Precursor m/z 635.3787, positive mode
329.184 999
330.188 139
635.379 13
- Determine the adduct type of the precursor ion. [2M+Na]+
- Composition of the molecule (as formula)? C17H26N2O3
- Instrument: Bruker timsTOF Pro 2
- Which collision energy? 20 eV
- CCS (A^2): 247.1
